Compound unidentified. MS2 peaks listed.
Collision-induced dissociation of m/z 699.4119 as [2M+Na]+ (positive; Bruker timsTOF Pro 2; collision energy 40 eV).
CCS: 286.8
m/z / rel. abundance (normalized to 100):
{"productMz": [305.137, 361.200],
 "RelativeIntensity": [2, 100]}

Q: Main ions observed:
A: 361.200 C20H26N4NaO+
Q: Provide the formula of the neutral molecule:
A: C20H26N4O
Q: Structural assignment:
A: CC(C)(C)n1cnc(C(=O)N2CC3(CCCC3)C2c2ccccc2)n1
